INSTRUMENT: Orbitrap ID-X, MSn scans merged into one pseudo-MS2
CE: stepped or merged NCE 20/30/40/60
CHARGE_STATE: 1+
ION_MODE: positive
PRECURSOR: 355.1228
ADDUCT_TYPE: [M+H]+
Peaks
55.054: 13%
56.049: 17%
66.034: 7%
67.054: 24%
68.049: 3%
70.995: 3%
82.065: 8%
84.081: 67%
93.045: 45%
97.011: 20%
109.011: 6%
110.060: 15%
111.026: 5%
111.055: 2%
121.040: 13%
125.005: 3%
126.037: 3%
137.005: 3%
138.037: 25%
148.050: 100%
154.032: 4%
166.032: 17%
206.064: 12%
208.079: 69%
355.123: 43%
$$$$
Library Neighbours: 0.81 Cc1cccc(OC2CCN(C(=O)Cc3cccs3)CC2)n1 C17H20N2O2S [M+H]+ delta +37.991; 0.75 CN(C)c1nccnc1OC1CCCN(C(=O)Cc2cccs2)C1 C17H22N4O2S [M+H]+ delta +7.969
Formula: C18H18N4O2S
Fragments: 208.079 C11H14NOS+; 166.032 C8H8NOS+; 148.050 C7H6N3O+; 138.037 C7H8NS+; 97.011 C5H5S+; 84.081 C5H10N+; 67.054 C5H7+; 56.049 C3H6N+
Diagnostic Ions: 84.081 = tetrahydropyridinium (piperidine type)
Rdbe: 12
Smiles: O=C(Cc1cccs1)N1CCC(n2cnc3ncccc3c2=O)CC1
